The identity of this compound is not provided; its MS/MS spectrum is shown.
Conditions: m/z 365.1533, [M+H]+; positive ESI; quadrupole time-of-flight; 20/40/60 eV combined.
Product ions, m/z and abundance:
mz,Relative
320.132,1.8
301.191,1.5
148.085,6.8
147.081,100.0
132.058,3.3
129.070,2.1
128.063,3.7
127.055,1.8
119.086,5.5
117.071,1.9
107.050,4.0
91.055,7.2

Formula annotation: C18H24N2O4S
Translate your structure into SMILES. c1cc(CCS(=O)(=O)N2CC3CCCC3C2C(N)=O)cc2c1OCC2
